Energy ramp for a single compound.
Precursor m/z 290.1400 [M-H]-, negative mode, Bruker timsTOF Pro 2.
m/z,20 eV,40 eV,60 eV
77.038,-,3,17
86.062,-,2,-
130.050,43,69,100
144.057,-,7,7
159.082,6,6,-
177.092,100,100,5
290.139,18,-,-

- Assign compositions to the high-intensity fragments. 130.050 C5H8NO3-; 77.038 C6H5-
- Best-fit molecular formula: C16H21NO4
- Enter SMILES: CC(C)(CC(=O)N1CCOCC1C(=O)O)c1ccccc1
